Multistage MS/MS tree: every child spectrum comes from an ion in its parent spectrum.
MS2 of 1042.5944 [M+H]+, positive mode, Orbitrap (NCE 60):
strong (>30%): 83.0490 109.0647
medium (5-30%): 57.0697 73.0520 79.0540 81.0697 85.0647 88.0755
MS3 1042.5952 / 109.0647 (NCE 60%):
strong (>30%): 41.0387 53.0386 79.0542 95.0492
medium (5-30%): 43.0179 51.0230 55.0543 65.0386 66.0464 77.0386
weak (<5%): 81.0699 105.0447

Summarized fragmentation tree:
C53H88NO19+, minus C46H79NO18 gives C7H9O+
Elemental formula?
C53H87NO19
Biosynthetic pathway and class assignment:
Polyketides > Macrolides
Title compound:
Tylvalosin
What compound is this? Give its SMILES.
CCC1OC(=O)CC(OC(C)=O)C(C)C(OC2OC(C)C(OC3CC(C)(O)C(OC(=O)CC(C)C)C(C)O3)C(N(C)C)C2O)C(CC=O)CC(C)C(=O)C=CC(C)=CC1COC1OC(C)C(O)C(OC)C1OC
